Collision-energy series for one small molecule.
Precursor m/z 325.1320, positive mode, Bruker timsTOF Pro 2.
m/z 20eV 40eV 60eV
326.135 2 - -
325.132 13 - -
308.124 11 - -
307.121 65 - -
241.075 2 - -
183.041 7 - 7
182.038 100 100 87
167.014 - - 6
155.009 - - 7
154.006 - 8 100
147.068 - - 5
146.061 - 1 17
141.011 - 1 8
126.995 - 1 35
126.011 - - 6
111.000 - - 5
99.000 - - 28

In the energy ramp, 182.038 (C9H9ClNO+) starts as the base peak and 154.006 (C7H5ClNO+) ends as it.
In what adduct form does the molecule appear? [M+H]+. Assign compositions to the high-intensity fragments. 307.121 C16H20ClN2O2+; 182.038 C9H9ClNO+; 154.006 C7H5ClNO+; 146.061 C9H8NO+; 126.995 C6H4ClO+; 99.000 C5H4Cl+. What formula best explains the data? C16H21ClN2O3. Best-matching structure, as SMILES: CN(CC1(CO)CC1)C(=O)CN1CCOc2ccc(Cl)cc21.
